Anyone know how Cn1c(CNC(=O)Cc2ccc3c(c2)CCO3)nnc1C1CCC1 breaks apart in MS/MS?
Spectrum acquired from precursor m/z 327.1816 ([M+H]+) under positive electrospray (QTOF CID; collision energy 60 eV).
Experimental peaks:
150.103/9 C8H12N3+
139.099/11 C6H11N4+
138.104/9 C7H12N3+
133.065/100 C9H9O+
122.072/63 C6H8N3+
115.054/2 C9H7+
110.072/66 C5H8N3+
105.070/19 C8H9+
103.055/10 C8H7+
79.055/8 C6H7+
77.039/7 C6H5+
